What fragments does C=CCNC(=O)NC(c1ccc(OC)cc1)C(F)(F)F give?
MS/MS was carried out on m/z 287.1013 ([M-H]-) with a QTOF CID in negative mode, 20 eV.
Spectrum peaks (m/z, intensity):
strong (>30%): 210.037 [C10H6F2NO2-]
medium (5-30%): 164.050 196.020 184.058 [C9H8F2NO-]
weak (<5%): 195.013 [C9H3F2NO2-] 230.043 [C10H7F3NO2-] 68.994 [CF3-] 149.029
CCS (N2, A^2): 165.6
